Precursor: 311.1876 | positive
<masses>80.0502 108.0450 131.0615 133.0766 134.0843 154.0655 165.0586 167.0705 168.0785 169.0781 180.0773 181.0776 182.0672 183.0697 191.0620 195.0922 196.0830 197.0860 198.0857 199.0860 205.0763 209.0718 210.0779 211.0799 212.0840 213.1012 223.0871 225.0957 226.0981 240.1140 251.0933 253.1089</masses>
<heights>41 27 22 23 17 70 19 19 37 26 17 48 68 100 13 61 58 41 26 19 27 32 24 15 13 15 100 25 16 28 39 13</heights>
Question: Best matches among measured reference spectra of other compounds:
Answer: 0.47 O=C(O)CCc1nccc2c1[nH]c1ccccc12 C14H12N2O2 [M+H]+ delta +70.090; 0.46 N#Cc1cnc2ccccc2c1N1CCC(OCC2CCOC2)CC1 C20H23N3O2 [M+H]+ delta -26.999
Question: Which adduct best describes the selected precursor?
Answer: [M+H]+
Question: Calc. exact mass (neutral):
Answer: 310.1794
Question: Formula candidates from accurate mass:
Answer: C10H24ClFN8 (+2.2 ppm), C18H22N4O (+3.1 ppm), C12H24F2N4O3 (-4.3 ppm), C10H26N6O3S (+5.2 ppm); 22 CHNOPSFCl formulas within 10 ppm
Question: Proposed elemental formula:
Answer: C18H22N4O
Question: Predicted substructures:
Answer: amide; aniline nitrogen; benzene ring; pyrimidine
Question: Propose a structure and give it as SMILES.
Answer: CCc1nc(C)ncc1C(=O)N1CCN(CC)c2ccccc21
Question: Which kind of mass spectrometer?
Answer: Bruker timsTOF Pro 2
Question: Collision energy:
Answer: 60 eV
Question: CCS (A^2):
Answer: 175.1
